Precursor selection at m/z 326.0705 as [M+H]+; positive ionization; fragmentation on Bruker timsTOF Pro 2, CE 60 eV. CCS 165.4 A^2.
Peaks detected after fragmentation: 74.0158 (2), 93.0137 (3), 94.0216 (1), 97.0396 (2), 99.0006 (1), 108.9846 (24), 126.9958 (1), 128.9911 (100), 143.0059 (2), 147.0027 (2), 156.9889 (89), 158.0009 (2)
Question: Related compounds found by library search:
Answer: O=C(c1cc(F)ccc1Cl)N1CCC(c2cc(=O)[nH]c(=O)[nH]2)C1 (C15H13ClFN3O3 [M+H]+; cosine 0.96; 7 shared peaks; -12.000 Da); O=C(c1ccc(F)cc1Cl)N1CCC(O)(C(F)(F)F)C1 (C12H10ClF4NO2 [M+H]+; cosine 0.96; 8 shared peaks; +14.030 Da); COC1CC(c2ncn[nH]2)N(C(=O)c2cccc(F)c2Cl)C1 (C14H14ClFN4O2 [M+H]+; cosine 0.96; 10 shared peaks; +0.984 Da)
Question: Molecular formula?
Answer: C14H13ClFN3O3
Question: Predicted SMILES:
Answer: Fc1cccc(C(=O)NC2COCC2Oc2cn[nH]c2)c1Cl
